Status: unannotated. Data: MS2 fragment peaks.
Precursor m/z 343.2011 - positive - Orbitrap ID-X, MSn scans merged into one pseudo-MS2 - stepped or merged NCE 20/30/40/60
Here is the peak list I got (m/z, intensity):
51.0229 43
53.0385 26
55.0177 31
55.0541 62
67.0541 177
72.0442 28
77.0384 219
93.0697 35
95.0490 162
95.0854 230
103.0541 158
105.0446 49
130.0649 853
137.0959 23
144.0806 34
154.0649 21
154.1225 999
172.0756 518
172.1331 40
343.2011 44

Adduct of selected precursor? [M+H]+
Molecular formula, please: C20H26N2O3
Structure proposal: O=C(O)CC1(CNC(=O)CCc2c[nH]c3ccccc23)CCCCC1
